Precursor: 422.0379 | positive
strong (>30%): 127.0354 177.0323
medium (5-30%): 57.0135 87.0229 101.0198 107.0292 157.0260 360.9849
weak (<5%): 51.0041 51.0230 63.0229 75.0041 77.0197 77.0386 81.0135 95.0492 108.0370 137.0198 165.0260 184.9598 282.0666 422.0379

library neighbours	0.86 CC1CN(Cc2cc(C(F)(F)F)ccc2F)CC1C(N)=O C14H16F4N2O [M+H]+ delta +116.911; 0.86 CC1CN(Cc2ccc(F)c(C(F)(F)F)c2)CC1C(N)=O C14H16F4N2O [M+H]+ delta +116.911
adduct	[M+H]+
neutral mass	421.0301
formula	C17H16BrF4NO2
fragments	360.9849 C15H10BrF4O+; 177.0323 C8H5F4+; 157.0260 C8H4F3+; 127.0354 C7H5F2+; 107.0292 C7H4F+
smiles	OCCNCc1cc(Br)ccc1OCc1ccc(F)c(C(F)(F)F)c1
name	USP25/28 inhibitor AZ1
instrument	Orbitrap ID-X, MSn scans merged into one pseudo-MS2
collision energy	NCE 20/30/40/60 merged
